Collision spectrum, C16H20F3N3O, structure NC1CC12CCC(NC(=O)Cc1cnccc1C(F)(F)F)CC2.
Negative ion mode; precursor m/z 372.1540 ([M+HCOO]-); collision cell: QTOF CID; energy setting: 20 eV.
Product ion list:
	160.0396,18
	163.0322,7
	286.1361,57 = C16H17FN3O-
	326.1470,100 = C16H19F3N3O-
